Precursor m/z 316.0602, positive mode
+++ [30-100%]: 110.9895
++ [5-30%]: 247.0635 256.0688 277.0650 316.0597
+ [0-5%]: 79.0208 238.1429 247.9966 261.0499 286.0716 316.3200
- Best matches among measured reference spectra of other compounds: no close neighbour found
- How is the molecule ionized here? [M+H]+
- Calc. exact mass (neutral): 315.0541
- So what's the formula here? C14H12F3NO2S
- Label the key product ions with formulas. 110.9895 C5H3OS+
- Annotation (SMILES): CCOc1ccc(C(F)(F)F)cc1NC(=O)c1cccs1
- MS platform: Orbitrap ID-X
- Which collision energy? 15% (normalized)
